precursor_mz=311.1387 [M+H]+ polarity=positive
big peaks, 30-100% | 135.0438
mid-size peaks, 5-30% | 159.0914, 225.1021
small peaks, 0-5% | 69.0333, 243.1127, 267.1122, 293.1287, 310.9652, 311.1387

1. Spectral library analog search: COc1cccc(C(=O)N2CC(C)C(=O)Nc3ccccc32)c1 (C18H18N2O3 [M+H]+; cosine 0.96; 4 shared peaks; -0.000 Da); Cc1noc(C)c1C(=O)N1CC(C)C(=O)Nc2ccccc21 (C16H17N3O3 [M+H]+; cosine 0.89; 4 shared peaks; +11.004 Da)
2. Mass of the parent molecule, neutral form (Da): 310.1317
3. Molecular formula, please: C18H18N2O3
4. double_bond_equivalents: 11
5. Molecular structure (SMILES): COc1cccc(C(=O)N2c3ccccc3NC(=O)CC2C)c1
6. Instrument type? Orbitrap ID-X
7. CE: 20% (normalized)
